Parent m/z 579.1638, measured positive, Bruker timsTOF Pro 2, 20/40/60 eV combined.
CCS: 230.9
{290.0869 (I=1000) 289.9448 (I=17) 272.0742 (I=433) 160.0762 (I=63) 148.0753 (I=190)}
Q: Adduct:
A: [2M+H]+
Q: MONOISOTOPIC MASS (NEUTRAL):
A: 289.0773
Q: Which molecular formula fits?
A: C15H15NO3S
Q: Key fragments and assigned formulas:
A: 272.0742 C15H14NO2S+; 160.0762 C10H10NO+; 148.0753 C9H10NO+
Q: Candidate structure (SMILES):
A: c1c(C)c(NC(=O)Cc2ccsc2)cc(C(=O)O)c1C
